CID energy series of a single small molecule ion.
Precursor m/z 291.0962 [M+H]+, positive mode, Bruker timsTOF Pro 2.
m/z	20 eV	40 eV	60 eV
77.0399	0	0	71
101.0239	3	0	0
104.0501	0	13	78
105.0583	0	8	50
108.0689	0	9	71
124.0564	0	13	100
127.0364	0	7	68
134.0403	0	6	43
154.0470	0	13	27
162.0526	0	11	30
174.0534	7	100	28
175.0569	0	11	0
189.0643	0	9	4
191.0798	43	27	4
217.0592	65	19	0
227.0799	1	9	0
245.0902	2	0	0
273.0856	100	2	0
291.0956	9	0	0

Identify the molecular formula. C12H13F3N2O3
Structure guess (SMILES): CC(C(=O)O)C(=O)Nc1cccc(NCC(F)(F)F)c1
